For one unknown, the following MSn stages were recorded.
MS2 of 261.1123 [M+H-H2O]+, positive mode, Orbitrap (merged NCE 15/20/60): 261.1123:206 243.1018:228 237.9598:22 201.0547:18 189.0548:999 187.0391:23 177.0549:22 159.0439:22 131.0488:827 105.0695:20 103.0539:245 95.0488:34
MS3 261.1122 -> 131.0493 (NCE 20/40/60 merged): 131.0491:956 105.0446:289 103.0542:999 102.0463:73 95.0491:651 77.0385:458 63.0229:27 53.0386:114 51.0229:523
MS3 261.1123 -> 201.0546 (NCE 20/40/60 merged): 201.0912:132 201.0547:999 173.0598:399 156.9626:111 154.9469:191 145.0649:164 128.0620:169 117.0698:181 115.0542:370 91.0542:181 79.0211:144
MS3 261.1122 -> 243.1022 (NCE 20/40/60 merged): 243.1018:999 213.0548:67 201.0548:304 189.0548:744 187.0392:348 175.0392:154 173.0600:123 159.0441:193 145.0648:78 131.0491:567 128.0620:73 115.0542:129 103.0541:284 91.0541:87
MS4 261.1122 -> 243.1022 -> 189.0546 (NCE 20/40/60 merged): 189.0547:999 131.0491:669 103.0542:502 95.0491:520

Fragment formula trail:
C15H17O4+ -(C6H10O3)-> C9H7O+
C15H17O4+ -(C3H8O)-> C12H9O3+
C15H17O4+ -(H2O)-> C15H15O3+ -(C4H6)-> C11H9O3+
Question: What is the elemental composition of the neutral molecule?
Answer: C15H18O5
Question: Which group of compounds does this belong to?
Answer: Phenylpropanoids and polyketides / Coumarins and derivatives
Question: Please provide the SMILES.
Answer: COc1ccc2ccc(=O)oc2c1CC(O)C(C)(C)O
Question: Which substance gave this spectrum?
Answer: Meranzin
